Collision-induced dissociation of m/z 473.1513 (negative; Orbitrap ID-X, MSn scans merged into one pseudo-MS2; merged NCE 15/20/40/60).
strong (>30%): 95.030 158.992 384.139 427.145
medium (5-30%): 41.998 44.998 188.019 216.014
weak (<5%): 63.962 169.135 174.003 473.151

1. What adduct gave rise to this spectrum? [M+HCOO]-
2. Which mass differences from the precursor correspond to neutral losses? CH2O2 (formic acid from the adduct) to 427.145
3. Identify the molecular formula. C18H25FN4O5S
4. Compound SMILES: c1cc(S(=O)(=O)N2CC(O)CC2C(=O)NCC2CCCN(C(N)=O)C2)ccc1F
